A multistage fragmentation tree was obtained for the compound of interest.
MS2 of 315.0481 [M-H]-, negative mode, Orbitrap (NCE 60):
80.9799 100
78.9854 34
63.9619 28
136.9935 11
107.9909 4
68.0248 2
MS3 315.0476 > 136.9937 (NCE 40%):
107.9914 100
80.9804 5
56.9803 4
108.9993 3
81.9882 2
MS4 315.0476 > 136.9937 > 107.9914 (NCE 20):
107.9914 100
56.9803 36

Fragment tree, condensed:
C12H15N2O4S2- -(C6H12NO3S)-> C6H3NOS- -(CHO)-> C5H2NS-
{"formula": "C12H16N2O4S2", "smiles": "CS(=O)(=O)c1cc(C(=O)NCC(=O)N2CCCC2)cs1"}
